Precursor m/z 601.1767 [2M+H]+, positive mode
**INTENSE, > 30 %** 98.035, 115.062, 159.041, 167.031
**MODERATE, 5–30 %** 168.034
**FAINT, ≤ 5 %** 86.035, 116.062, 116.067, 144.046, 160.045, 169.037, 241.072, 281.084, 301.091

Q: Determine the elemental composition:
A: C12H11F3N4O2
Q: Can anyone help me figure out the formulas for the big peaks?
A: 115.062 C3H7N4O+; 98.035 C3H4N3O+; 86.035 C2H4N3O+
Q: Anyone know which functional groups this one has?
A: amide, benzene ring, trifluoromethyl
Q: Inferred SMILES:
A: O=C(Cc1ccc(C(F)(F)F)cc1)NCc1n[nH]c(=O)[nH]1
Q: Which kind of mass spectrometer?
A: Bruker timsTOF Pro 2
Q: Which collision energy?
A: 60 eV
Q: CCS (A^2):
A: 217.8
